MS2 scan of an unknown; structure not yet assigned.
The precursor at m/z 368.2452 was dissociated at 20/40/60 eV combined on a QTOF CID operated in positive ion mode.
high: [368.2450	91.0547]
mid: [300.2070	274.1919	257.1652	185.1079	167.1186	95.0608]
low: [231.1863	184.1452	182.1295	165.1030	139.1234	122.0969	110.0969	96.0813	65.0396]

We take [M+H]+, so the intact neutral weighs 368.2452 - 1.0073 = 367.2379 Da.
Tolerance 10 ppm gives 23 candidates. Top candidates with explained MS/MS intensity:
C18H30FN5O2 -1.2 ppm, 83%
C21H29N5O +1.9 ppm, 99%
C19H34N3O2P -2.6 ppm, 82%
C18H33N5OS -7.2 ppm, 82%
In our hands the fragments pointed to C21H29N5O: +1.9 ppm, RDBE 10.
Candidate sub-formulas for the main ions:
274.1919 C16H24N3O+, loss of C5H6N2
257.1652 C16H21N2O+, loss of C5H9N3
167.1186 C9H15N2O+, loss of C12H15N3
95.0608 C5H7N2+, loss of C16H23N3O
91.0547 C7H7+, loss of C14H23N5O; benzyl/tropylium
Thus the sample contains 8-benzyl-N-[1-(1H-pyrazol-4-yl)ethyl]-2,8-diazaspiro[4.5]decane-2-carboxamide (C21H29N5O), drawn as CC(NC(=O)N1CCC2(CCN(Cc3ccccc3)CC2)C1)c1cn[nH]c1.
